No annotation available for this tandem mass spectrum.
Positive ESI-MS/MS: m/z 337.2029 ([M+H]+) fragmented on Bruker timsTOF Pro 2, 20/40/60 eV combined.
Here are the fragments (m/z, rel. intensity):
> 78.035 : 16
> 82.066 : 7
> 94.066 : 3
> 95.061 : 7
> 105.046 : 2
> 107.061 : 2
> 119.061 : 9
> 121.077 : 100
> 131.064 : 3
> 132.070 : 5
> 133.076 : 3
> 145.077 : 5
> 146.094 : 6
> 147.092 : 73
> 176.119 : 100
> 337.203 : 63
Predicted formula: C20H24N4O
Contained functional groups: amide, tertiary amine, benzene ring, pyridine, piperazine
Translate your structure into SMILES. O=C(CN1CCN(c2ccccn2)CC1)N1CCCc2ccccc21
